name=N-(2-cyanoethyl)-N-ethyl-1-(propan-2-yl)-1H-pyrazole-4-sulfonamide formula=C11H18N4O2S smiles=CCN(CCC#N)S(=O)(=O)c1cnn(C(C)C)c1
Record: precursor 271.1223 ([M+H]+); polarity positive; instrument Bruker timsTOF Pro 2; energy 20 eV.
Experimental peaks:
130.9915 (int. 0.066)
161.0387 (int. 0.037)
173.0388 (int. 0.466)
188.0496 (int. 1.000)
229.0764 (int. 0.237)
230.0964 (int. 0.592)
271.1231 (int. 0.236)
